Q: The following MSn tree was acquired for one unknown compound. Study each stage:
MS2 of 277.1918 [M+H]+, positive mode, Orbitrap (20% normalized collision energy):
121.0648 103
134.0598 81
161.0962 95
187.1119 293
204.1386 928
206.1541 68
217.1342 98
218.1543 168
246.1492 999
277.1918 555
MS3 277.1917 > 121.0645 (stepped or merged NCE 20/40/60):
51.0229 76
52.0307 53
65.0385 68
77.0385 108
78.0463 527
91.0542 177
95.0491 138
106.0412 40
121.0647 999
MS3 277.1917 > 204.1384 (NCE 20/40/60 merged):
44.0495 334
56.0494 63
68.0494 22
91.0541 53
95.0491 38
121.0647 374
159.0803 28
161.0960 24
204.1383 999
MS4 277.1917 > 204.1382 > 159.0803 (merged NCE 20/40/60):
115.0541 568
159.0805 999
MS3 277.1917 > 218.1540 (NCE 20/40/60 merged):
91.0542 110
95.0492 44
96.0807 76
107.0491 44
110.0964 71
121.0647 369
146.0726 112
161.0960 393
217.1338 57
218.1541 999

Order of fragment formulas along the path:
C16H25N2O2+ -(C8H16N2O)-> C8H9O+
C16H25N2O2+ -(C3H7NO)-> C13H18NO+ -(C2H7N)-> C11H11O+
C16H25N2O2+ -(C2H5NO)-> C14H20NO+
1. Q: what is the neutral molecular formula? C16H24N2O2
2. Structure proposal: COc1ccc(C2C(CNC(C)=O)CCCN2C)cc1
